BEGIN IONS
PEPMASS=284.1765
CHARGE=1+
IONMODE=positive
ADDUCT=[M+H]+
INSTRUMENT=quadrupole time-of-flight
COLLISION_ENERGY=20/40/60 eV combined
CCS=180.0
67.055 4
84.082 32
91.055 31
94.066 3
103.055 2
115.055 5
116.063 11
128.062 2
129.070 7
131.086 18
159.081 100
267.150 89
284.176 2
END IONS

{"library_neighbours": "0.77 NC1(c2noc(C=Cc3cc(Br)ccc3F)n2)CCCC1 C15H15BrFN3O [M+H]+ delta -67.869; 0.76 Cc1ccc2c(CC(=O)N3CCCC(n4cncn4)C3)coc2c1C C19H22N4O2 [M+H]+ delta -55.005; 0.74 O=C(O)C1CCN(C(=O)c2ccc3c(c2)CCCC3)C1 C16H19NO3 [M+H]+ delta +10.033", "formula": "C17H21N3O", "fragments": "267.150 C17H19N2O+, 91.055 C7H7+, 84.082 C5H10N+", "smiles": "NC1(c2noc(-c3ccc4c(c3)CCCC4)n2)CCCC1"}
